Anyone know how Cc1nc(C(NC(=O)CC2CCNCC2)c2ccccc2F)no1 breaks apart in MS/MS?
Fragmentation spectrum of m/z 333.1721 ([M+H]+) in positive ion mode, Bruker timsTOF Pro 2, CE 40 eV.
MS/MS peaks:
m/z 80.0496|4% = C5H6N+; 82.0654|100% = C5H8N+; 83.0494|15% = C5H7O+; 98.0966|2% = C6H12N+; 122.0403|6% = C7H5FN+; 124.0560|4% = C7H7FN+; 126.0919|57% = C7H12NO+; 149.0520|25% = C8H6FN2+; 150.0354|13% = C8H5FNO+; 191.0623|34% = C10H8FN2O+
